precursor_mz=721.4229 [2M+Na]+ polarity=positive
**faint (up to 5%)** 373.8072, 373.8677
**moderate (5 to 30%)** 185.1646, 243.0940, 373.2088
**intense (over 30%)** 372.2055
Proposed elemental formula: C19H28FN3O2
Which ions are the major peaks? 372.2055 C19H28FN3NaO2+; 185.1646 C10H21N2O+
Detected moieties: amide; aniline nitrogen; benzene ring; piperidine; aryl fluoride
Elucidated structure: Cc1cc(NCC(=O)N2CCC(C(=O)N(C)C(C)C)CC2)ccc1F
Can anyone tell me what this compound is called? 1-{2-[(4-fluoro-3-methylphenyl)amino]acetyl}-N-methyl-N-(propan-2-yl)piperidine-4-carboxamide
Instrument: Bruker timsTOF Pro 2
Which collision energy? 60 eV
CCS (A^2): 258.1
